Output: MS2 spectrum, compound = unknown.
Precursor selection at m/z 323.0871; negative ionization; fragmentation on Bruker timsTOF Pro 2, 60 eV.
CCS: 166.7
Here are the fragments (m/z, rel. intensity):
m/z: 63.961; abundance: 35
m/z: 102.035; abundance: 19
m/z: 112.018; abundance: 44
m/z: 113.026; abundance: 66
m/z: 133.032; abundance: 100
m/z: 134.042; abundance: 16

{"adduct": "[M-H]-", "neutral_mass": "324.0944", "precursor_ion": "C15H16FN2O3S-", "fragments": "63.961 O2S-", "formula": "C15H17FN2O3S", "rdbe": "8", "groups": "sulfonamide; benzene ring; piperidine", "smiles": "CC1(F)CCCN(S(=O)(=O)c2ccccc2-c2ccno2)C1"}
